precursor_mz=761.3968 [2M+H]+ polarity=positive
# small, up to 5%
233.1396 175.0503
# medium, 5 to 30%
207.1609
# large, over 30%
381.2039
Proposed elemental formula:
C20H24N6O2
SMILES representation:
n1nc2n(c1C1CCN(C(=O)c3n[nH]c4c(OC)cccc34)CC1)CCCC2
Which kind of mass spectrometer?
Bruker timsTOF Pro 2
Which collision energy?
20/40/60 eV combined
Collision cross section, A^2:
265.5
